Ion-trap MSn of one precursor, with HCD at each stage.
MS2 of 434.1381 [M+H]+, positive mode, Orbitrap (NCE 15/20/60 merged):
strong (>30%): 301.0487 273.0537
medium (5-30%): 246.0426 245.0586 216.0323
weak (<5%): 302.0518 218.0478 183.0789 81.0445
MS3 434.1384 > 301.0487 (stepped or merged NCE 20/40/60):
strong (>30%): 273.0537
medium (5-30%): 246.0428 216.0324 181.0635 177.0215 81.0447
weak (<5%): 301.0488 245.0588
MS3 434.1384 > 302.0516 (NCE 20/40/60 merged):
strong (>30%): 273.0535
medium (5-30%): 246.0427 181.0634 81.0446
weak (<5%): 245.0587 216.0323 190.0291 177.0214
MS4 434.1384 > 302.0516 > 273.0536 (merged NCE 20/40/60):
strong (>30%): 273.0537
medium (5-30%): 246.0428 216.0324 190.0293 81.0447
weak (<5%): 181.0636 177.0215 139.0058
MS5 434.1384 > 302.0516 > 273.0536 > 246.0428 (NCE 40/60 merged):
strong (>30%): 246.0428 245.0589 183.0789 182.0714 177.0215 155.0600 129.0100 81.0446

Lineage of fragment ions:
C23H21ClN5O2+ -(C9H11N)-> C14H10ClN4O2+
FORMULA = C23H20ClN5O2
SMILES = Cc1nn(CC(=O)N2CCCc3ccccc32)c(=O)c2c1cnn2-c1cccc(Cl)c1
